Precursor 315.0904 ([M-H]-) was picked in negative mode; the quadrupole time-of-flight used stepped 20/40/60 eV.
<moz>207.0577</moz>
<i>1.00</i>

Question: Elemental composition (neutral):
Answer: C15H13FN4O3
Question: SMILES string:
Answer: Cc1ccc(NC(=O)Cn2c(=O)c(C#N)cn(C)c2=O)c(F)c1
